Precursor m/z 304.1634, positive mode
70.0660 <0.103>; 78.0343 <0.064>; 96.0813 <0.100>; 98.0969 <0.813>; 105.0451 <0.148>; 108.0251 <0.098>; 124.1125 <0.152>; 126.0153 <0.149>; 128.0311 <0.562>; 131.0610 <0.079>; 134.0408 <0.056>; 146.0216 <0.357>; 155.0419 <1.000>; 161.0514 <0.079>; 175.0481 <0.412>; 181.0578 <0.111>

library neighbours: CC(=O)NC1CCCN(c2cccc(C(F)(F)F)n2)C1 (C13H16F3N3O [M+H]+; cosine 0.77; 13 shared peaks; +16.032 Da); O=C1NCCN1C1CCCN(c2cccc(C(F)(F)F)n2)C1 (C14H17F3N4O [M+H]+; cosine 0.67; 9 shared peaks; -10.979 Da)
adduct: [M+H]+
neutral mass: 303.1558
candidate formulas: C14H20F3N3O (+0.9 ppm), C9H18FN9O2 (-2.1 ppm), C11H22ClN7O (-4.3 ppm), C8H23ClFN7O2 (-8.1 ppm), C9H21N9OS (-9.4 ppm); 20 CHNOPSFCl formulas within 10 ppm
formula: C14H20F3N3O
smiles: OC(CNc1cccc(C(F)(F)F)n1)CN1CCCCC1
name: 1-(piperidin-1-yl)-3-{[6-(trifluoromethyl)pyridin-2-yl]amino}propan-2-ol
instrument: Bruker timsTOF Pro 2
collision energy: 60 eV
ccs: 165.3
